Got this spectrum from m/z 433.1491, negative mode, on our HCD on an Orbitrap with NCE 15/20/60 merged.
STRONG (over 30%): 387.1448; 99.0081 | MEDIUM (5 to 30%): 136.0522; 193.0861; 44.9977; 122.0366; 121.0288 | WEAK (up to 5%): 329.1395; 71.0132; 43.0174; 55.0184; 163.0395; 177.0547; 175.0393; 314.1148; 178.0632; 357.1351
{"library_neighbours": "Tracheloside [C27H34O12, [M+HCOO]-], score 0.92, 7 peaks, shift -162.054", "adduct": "[M+HCOO]-", "formula": "C21H24O7", "precursor_ion": "C22H25O9-", "np_class": "Shikimates and Phenylpropanoids / Lignans / Dibenzylbutyrolactone lignans", "smiles": "COc1cc(CC2(O)C(=O)OCC2Cc2ccc(OC)c(OC)c2)ccc1O", "name": "Trachelogenin"}
